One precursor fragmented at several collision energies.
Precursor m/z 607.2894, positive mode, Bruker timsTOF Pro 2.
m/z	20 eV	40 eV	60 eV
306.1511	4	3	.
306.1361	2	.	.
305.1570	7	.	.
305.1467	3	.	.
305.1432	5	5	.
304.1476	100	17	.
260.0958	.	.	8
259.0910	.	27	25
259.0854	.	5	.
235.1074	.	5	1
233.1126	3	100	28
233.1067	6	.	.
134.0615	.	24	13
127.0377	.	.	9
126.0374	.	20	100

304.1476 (C16H22N3OS+) dominates at low energy and 126.0374 (C6H8NS+) at high energy.
Adduct	[2M+H]+
Formula	C16H21N3OS
Smiles	CCNC(=O)c1ccc(NCc2csc(CC)n2)c(C)c1
